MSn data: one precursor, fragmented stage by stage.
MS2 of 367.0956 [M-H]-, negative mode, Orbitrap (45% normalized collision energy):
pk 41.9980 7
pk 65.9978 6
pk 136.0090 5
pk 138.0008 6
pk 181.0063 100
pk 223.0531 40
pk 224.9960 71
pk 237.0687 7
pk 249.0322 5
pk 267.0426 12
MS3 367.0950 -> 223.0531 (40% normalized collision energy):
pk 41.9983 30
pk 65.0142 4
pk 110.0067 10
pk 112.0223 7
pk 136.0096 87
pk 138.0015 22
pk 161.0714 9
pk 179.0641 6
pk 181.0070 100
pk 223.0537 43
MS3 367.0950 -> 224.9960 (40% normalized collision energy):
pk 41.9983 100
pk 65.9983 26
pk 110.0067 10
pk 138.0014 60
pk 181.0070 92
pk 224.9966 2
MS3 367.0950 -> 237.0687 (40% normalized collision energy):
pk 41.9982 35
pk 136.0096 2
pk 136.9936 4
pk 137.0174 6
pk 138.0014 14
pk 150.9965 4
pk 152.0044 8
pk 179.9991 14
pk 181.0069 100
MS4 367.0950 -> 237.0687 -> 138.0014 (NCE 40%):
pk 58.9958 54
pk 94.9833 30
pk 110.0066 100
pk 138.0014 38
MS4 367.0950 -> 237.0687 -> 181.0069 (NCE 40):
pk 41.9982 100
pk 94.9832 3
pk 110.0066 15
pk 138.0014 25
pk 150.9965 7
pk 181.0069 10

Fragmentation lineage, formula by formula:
C16H19N2O6S- -(C6H8O4)-> C10H11N2O2S-
C16H19N2O6S- -(C8H14O2)-> C8H5N2O4S-
C16H19N2O6S- -(C5H6O4)-> C11H13N2O2S- -(C4H8)-> C7H5N2O2S-
- Molecular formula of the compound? C16H20N2O6S
- Please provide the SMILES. CC(C)(C)OC(=O)C(C)(C)n1c(=O)[nH]c2sc(C(=O)O)c(C)c2c1=O
